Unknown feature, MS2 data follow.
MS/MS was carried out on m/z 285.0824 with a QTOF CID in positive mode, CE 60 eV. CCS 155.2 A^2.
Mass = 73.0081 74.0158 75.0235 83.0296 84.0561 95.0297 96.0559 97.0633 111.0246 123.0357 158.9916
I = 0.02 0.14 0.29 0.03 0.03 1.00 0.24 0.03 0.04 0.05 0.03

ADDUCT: [M+H]+
FORMULA: C11H13FN4O2S
SMILES: CN(Cc1ncnn1C)S(=O)(=O)c1ccccc1F
